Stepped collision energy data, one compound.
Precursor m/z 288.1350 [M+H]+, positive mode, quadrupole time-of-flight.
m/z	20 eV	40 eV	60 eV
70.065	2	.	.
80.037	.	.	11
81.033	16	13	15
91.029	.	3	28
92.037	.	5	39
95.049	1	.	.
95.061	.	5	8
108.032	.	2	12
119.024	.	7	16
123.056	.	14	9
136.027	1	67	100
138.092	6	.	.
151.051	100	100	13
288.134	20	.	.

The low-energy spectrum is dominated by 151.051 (C7H7N2O2+), the high-energy spectrum by 136.027 (C6H4N2O2+).
1. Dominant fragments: 151.051 C7H7N2O2+; 136.027 C6H4N2O2+; 123.056 C6H7N2O+; 119.024 C6H3N2O+; 108.032 C5H4N2O+; 92.037 C5H4N2+; 91.029 C5H3N2+; 81.033 C5H5O+
2. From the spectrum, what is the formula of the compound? C15H17N3O3
3. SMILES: COc1ncccc1NC(=O)N(Cc1ccco1)C1CC1
4. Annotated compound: 3-cyclopropyl-3-[(furan-2-yl)methyl]-1-(2-methoxypyridin-3-yl)urea
